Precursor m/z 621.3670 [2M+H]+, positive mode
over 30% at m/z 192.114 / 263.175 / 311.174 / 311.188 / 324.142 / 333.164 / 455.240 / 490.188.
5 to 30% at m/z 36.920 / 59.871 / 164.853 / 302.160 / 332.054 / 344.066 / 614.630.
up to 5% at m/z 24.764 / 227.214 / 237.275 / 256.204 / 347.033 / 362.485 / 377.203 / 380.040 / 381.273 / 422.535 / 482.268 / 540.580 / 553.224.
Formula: C18H22N4O
Smiles: Cn1cc(-c2cccc(C(=O)N3CC(N)C4(CCC4)C3)c2)cn1
Name: 6-[3-(1-methyl-1H-pyrazol-4-yl)benzoyl]-6-azaspiro[3.4]octan-8-amine
Instrument: Bruker timsTOF Pro 2
Collision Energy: 40 eV
Ccs: 247.3
